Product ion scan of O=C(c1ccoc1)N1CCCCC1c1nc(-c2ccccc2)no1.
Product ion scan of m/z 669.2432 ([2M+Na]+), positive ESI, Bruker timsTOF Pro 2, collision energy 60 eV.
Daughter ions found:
95.0129 84
178.0870 442
206.0821 47
228.0636 999
346.1168 597
CCS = 245.2
